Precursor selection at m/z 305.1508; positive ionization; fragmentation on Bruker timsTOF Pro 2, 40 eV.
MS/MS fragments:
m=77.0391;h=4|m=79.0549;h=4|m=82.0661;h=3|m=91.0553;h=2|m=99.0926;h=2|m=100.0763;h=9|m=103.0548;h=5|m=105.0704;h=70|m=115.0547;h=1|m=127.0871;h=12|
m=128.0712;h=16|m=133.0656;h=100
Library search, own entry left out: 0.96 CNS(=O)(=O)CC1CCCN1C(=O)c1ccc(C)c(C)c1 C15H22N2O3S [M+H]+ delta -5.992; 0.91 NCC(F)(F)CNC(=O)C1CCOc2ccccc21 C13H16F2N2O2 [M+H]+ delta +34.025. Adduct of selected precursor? [M+H]+. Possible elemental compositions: C14H25O5P (-1.4 ppm), C15H25ClO4 (-2.0 ppm), C16H20N2O4 (+4.0 ppm), C16H20F4O (-4.9 ppm); 31 CHNOPSFCl formulas within 10 ppm. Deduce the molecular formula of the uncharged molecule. C16H20N2O4. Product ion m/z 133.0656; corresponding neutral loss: C7H12N2O3. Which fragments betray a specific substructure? 77.0391 = phenyl. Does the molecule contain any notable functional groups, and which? carboxylic acid, amide, tertiary amine, benzene ring, pyrrolidine. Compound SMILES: O=C(CN1CCCC1C(=O)O)NC1CCOc2ccccc21.
